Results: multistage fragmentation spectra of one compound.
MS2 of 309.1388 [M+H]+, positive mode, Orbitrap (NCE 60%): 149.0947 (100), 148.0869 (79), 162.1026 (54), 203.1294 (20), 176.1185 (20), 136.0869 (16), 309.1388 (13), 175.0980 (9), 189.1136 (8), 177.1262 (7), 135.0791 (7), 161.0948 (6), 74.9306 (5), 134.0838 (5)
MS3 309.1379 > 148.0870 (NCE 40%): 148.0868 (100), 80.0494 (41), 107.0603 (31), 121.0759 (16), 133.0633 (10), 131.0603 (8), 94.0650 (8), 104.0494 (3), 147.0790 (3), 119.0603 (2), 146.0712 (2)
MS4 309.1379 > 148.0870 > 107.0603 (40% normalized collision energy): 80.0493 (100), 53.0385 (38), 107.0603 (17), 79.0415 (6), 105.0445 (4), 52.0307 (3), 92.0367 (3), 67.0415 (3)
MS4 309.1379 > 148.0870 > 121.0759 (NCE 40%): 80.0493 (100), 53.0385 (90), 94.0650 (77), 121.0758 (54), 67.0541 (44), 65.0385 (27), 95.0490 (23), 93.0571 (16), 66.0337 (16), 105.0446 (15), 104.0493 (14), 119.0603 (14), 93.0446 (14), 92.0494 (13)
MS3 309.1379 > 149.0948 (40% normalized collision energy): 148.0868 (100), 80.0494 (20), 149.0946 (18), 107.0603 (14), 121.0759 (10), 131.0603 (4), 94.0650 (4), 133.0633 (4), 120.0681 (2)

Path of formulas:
C14H21N4O2S+ -(C6H11NO2S)-> C8H10N3+ -(C2H3N)-> C6H7N2+
C14H21N4O2S+ -(C6H11NO2S)-> C8H10N3+ -(CHN)-> C7H9N2+
C14H21N4O2S+ -(C6H10NO2S)-> C8H11N3+
Formula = C14H20N4O2S
Smiles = O=S(=O)(C1CC1)N1CCN(c2ncnc3c2CCC3)CC1
